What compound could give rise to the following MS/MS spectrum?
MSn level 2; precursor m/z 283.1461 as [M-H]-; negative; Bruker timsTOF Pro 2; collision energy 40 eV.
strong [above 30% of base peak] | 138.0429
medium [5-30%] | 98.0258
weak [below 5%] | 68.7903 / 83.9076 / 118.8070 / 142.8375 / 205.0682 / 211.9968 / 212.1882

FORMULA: C17H20N2O2
SMILES: Cc1noc(C)c1NC(=O)CC1CCCc2ccccc21
NAME: N-(3,5-dimethyl-1,2-oxazol-4-yl)-2-(1,2,3,4-tetrahydronaphthalen-1-yl)acetamide
